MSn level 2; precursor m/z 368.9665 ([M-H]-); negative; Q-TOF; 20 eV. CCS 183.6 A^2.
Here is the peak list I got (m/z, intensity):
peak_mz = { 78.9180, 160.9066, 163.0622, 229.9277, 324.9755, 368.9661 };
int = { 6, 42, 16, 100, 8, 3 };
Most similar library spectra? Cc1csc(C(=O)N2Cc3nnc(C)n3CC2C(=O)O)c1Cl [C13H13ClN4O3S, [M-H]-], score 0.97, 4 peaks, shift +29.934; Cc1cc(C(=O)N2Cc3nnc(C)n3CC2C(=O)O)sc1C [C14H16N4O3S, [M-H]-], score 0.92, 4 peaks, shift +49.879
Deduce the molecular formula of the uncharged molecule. C12H11BrN4O3S
Annotate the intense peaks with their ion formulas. 324.9755 C11H10BrN4OS-, 229.9277 C7H5BrNOS-, 163.0622 C7H7N4O-, 160.9066 C4H2BrS-, 78.9180 Br-
Neutral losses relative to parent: CO2 (carbon dioxide) to 324.9755
Identify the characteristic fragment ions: 78.9180 = bromide
Any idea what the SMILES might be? Cc1nnc2n1CC(C(=O)O)N(C(=O)c1sccc1Br)C2
